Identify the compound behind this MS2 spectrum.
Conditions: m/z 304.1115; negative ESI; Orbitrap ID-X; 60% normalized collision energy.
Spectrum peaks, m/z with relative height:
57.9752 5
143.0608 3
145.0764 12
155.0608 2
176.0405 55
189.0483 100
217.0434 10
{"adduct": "[M-H]-", "neutral_mass": "305.1198", "precursor_ion": "C15H18N3O2S-", "fragments": "217.0434 C11H9N2OS-; 189.0483 C10H9N2S-; 176.0405 C9H8N2S-; 145.0764 C9H9N2-; 143.0608 C9H7N2-; 57.9752 CNS-", "neutral_losses": "C4H9NO (morpholine) to 217.0434", "formula": "C15H19N3O2S", "rdbe": "8", "groups": "amide, thioether, benzene ring, morpholine, imidazole", "smiles": "[nH]1c(SCC(=O)N2CCOCC2)nc2c(C)c(C)ccc12", "name": "2-(4,5-Dimethyl-1H-benzoimidazol-2-ylsulfanyl)-1-morpholin-4-yl-ethanone"}
